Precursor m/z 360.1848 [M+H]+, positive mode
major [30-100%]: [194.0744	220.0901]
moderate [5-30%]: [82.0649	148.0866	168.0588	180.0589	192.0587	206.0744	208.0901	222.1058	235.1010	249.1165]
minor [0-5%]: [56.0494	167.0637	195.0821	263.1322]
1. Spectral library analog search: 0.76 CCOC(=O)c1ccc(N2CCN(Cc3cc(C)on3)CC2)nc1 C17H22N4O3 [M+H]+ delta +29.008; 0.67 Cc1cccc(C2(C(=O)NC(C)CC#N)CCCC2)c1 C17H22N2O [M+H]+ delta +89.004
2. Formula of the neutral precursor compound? C18H25N5OS
3. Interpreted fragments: 249.1165 C12H17N4S+, 235.1010 C11H15N4S+, 222.1058 C11H16N3S+, 220.0901 C11H14N3S+, 194.0744 C9H12N3S+, 180.0589 C8H10N3S+, 168.0588 C7H10N3S+, 82.0649 C5H8N+
4. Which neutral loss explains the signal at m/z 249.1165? C6H9NO
5. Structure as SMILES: Cc1cc(CN2CCN(c3cc(C4CCC4)nc(SC)n3)CC2)no1
6. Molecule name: 4-cyclobutyl-6-{4-[(5-methyl-1,2-oxazol-3-yl)methyl]piperazin-1-yl}-2-(methylsulfanyl)pyrimidine
7. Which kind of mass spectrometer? Orbitrap ID-X
8. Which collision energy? NCE 60
